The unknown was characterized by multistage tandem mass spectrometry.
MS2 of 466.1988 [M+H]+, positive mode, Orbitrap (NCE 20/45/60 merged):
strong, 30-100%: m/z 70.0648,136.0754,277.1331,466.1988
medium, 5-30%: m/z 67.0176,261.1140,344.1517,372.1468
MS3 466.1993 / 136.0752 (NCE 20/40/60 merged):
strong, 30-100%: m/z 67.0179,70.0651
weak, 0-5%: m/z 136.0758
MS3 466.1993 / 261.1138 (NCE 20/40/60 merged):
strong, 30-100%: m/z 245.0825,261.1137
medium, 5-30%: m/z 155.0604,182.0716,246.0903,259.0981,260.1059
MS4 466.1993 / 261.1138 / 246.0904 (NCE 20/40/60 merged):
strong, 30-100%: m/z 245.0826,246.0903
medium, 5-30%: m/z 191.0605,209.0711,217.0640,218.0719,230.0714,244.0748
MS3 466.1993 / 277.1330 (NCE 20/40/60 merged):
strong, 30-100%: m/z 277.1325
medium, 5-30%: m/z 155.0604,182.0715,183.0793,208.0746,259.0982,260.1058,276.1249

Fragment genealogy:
C26H24N7O2+, minus C18H14N6O gives C8H10NO+
C26H24N7O2+, minus C10H11N3O2 gives C16H13N4+, minus CH3 gives C15H10N4+
Formula	C26H23N7O2
Name	Acalabrutinib
Smiles	CC#CC(=O)N1CCCC1c1nc(-c2ccc(C(=O)Nc3ccccn3)cc2)c2c(N)nccn12
